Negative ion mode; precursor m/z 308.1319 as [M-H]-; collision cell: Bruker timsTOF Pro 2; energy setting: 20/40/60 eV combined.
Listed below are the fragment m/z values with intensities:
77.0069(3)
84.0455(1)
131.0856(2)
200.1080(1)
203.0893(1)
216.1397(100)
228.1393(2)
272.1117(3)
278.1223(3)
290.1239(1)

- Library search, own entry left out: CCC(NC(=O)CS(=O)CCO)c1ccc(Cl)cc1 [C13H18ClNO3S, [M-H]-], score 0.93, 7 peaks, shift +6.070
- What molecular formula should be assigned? C16H23NO3S
- Degrees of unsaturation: 6
- SMILES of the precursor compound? CC(NC(=O)CS(=O)CCO)c1ccc2c(c1)CCCC2
